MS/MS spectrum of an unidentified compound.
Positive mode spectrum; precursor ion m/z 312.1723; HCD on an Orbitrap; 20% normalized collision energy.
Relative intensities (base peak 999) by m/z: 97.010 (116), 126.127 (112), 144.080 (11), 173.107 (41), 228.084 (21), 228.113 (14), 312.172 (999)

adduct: [M+H]+
formula: C17H26ClNO2
smiles: C1CN(CCOCCOc2ccc(Cl)cc2C)CCC1C
